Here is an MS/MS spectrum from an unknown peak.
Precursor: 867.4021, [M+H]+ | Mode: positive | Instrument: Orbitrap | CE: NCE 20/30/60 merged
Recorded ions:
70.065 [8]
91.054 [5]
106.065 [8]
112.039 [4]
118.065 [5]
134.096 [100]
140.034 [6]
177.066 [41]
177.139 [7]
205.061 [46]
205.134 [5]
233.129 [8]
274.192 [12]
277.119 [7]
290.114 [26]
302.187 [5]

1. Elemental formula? C45H54N8O10
2. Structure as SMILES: CCC1NC(=O)C(NC(=O)c2ncccc2O)C(C)OC(=O)C(c2ccccc2)NC(=O)C2CC(=O)CCN2C(=O)C(Cc2ccc(N(C)C)cc2)N(C)C(=O)C2CCCN2C1=O
3. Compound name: Pristinamycin IA
4. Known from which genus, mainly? Streptomyces
